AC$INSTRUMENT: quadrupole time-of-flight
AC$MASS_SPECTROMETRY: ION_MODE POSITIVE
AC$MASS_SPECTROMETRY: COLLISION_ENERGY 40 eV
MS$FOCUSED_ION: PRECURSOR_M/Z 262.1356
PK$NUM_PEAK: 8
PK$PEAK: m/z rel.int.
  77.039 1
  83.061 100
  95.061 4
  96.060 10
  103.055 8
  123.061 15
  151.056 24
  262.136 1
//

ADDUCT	[M+H]+
FORMULA	C14H16FN3O
SMILES	Cn1cncc1CNC1CCOc2ccc(F)cc21
NAME	6-fluoro-N-[(1-methyl-1H-imidazol-5-yl)methyl]-3,4-dihydro-2H-1-benzopyran-4-amine
